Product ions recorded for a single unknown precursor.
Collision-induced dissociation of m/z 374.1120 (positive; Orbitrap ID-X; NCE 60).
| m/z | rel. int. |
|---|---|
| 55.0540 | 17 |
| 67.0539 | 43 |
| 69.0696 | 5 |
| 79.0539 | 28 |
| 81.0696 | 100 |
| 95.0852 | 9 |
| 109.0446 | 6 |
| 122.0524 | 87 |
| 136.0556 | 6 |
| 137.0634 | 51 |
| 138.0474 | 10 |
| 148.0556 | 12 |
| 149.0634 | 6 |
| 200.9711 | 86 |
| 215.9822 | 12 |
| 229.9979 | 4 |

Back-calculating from [M+H]+, 374.1120 - 1.0073 yields a neutral mass of 373.1047 Da.
Allowing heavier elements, C17H25BrFNO2 fits at -1.5 ppm (RDBE 5).
The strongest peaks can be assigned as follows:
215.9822 C8H8BrFN+, loss of C9H18O2
200.9711 C8H7BrF+, loss of C9H19NO2
148.0556 C9H7FN+, loss of C8H19BrO2
137.0634 C8H8FN+, loss of C9H18BrO2
122.0524 C8H7F+, loss of C9H19BrNO2
81.0696 C6H9+, loss of C11H17BrFNO2
79.0539 C6H7+, loss of C11H19BrFNO2
67.0539 C5H7+, loss of C12H19BrFNO2
55.0540 C4H7+, loss of C13H19BrFNO2
Fragment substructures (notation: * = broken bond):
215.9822 *NCC(*)c1ccc(F)c(Br)c1
200.9711 *CC(*)c1ccc(F)c(Br)c1
81.0696 *CC1CCCC1
67.0539 *C1CCCC1
All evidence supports C17H25BrFNO2 with the connectivity OCC(CNCC(O)c1ccc(F)c(Br)c1)CC1CCCC1.
